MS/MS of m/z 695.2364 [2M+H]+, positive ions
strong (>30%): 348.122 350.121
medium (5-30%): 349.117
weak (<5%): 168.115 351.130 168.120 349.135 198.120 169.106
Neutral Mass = 347.1149
Formula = C16H18ClN5O2
Fragments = 168.115 C8H14N3O+
Smiles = c1ccc(-c2noc(CN3CCNC(=O)CC34CNC4)n2)cc1Cl
Instrument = Bruker timsTOF Pro 2
Collision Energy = 20 eV
Ccs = 247.6
